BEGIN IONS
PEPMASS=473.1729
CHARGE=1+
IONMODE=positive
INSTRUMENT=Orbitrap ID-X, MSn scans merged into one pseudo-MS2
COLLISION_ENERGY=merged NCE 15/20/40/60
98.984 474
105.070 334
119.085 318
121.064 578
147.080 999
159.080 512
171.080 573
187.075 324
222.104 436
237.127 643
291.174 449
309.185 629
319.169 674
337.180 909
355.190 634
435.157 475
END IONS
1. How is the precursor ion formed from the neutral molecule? [M+H]+
2. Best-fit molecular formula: C22H30FO8P
3. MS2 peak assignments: 355.190 C22H27O4+, 337.180 C22H25O3+, 319.169 C22H23O2+, 237.127 C17H17O+, 147.080 C10H11O+
4. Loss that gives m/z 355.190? FH4O4P
5. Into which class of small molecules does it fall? Lipids and lipid-like molecules > Steroids and steroid derivatives > Pregnane steroids
6. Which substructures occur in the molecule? ketone, alcohol, phosphate, steroid-type tetracycle
7. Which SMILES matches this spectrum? CC1CC2C3CCC4=CC(=O)C=CC4(C)C3(F)C(O)CC2(C)C1(O)C(=O)COP(=O)(O)O
